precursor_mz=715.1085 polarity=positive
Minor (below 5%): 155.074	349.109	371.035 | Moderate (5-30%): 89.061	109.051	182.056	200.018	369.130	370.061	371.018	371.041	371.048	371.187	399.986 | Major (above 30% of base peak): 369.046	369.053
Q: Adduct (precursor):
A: [2M+Na]+
Q: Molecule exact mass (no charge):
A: 346.0599
Q: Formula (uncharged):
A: C14H13F3N2O3S
Q: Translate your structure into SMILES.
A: Cc1ccc(C)c(S(=O)(=O)Nc2cc(C(F)(F)F)c[nH]c2=O)c1
Q: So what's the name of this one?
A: 2,5-dimethyl-N-[2-oxo-5-(trifluoromethyl)-1,2-dihydropyridin-3-yl]benzene-1-sulfonamide
Q: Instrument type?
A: Bruker timsTOF Pro 2
Q: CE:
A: stepped 20/40/60 eV
